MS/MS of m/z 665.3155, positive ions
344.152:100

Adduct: [2M+Na]+
Formula: C15H23N5OS
Instrument: Bruker timsTOF Pro 2
Collision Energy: 60 eV
Ccs: 259.7
